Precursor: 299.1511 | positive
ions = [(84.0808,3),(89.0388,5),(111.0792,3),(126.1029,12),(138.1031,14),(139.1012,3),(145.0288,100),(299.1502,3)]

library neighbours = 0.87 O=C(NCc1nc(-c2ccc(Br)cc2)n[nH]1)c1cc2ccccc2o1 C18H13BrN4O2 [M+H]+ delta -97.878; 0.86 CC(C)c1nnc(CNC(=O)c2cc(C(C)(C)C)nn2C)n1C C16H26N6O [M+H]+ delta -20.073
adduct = [M+H]+
formula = C16H18N4O2
groups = amide; benzene ring; furan
smiles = CC(C)c1nnc(CNC(=O)c2coc3ccccc23)n1C
instrument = Bruker timsTOF Pro 2
collision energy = 40 eV
ccs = 174.9
